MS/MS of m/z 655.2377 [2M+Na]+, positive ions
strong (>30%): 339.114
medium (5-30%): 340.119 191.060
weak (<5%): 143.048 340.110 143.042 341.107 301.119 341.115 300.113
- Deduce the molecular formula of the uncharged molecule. C17H20N2O2S
- Which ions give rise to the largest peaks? 143.048 C8H8NaO+
- From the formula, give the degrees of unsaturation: 9
- Write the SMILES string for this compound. O=C(C(O)Cc1ccccc1)N1CCCCC1c1nccs1
- Instrument: Bruker timsTOF Pro 2
- Energy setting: 60 eV
- CCS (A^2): 245.7
